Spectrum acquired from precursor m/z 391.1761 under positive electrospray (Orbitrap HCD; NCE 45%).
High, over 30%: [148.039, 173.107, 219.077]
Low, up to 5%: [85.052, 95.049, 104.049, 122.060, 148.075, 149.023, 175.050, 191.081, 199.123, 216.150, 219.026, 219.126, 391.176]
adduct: [M+H]+
formula: C22H22N4O3
groups: amide, benzene ring, pyrazole
smiles: Cc1nn(CCNC(=O)Cn2c(=O)oc3ccccc32)c(C)c1-c1ccccc1
